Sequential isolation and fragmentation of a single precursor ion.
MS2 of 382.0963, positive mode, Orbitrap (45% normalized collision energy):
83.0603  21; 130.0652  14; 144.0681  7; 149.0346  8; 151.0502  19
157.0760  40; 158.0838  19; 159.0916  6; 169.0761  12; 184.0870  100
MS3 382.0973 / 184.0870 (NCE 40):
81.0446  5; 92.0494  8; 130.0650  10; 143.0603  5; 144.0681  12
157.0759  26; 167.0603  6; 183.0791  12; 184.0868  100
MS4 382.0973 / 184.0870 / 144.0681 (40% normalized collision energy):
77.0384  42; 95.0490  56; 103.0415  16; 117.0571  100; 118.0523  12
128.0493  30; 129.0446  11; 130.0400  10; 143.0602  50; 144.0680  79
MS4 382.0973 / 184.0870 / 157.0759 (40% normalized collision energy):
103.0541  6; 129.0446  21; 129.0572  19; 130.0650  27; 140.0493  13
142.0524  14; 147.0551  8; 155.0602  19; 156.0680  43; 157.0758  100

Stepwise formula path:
C18H16N5O3S+, minus C7H6N2O3S gives C11H10N3+, minus C2H2N gives C9H8N2+
C18H16N5O3S+, minus C7H6N2O3S gives C11H10N3+, minus CHN gives C10H9N2+
{"adduct": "[M+H]+", "formula": "C18H15N5O3S", "smiles": "O=c1[nH]c2ccc(S(=O)(=O)N3Cc4cnn(-c5ccccc5)c4C3)cc2[nH]1"}
